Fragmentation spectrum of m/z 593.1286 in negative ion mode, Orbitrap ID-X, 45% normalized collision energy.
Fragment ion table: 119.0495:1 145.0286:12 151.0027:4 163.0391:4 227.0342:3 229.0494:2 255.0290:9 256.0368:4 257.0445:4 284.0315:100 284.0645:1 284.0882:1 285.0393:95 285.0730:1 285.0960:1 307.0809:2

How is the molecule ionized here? [M-H]-. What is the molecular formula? C30H26O13. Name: Tiliroside. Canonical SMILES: O=C(C=Cc1ccc(O)cc1)OCC1OC(Oc2c(-c3ccc(O)cc3)oc3cc(O)cc(O)c3c2=O)C(O)C(O)C1O.
